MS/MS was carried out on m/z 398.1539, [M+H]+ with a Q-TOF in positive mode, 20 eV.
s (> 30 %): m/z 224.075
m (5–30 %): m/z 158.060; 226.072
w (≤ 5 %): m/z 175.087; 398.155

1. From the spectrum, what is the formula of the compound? C21H23N3O3S
2. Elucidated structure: Cc1[nH]c2ccccc2c1C(=O)NC(C)c1ccc(N2CCCS2(=O)=O)cc1
